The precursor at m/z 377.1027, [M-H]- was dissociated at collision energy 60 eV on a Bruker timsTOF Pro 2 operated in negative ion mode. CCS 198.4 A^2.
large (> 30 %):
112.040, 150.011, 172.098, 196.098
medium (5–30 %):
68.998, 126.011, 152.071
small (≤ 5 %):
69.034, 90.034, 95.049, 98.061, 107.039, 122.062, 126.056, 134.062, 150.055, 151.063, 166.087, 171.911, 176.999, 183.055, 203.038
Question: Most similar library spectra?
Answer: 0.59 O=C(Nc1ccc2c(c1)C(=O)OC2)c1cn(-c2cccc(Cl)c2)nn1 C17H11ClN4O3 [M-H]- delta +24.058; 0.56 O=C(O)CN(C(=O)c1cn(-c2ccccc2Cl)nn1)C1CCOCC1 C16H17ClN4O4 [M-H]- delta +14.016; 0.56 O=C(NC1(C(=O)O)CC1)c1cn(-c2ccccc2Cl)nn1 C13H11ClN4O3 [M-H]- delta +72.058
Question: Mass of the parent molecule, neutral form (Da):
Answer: 378.1095
Question: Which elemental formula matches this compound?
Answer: C17H19ClN4O4
Question: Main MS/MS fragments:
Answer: 172.098 C8H14NO3-, 152.071 C8H10NO2-, 134.062 C8H8NO-, 112.040 C5H6NO2-, 95.049 C6H7O-, 90.034 C6H4N-, 69.034 C4H5O-, 68.998 C3HO2-
Question: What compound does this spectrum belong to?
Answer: 3-{1-[1-(2-chlorophenyl)-1H-1,2,3-triazol-4-yl]-N-[(oxolan-2-yl)methyl]formamido}propanoic acid
Question: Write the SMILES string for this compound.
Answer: O=C(O)CCN(CC1CCCO1)C(=O)c1cn(-c2ccccc2Cl)nn1
